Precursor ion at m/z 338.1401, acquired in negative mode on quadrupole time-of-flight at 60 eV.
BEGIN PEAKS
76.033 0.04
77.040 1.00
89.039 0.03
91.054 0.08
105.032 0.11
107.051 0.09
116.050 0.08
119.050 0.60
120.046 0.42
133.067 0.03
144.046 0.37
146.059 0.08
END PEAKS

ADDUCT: [M-H]-
CANDIDATE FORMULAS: C20H21NO4 (+0.9 ppm), C11H26N5O3PS (-6.0 ppm), C10H23Cl2N9 (+6.0 ppm), C18H20F3NO2 (+8.1 ppm); 47 CHNOPSFCl formulas within 10 ppm
FORMULA: C20H21NO4
FRAGMENTS: 120.046 C7H6NO-, 119.050 C8H7O-, 77.040 C6H5-
SMILES: O=C(c1ccc(C(=O)O)cc1)N1CCC(COCc2ccccc2)C1
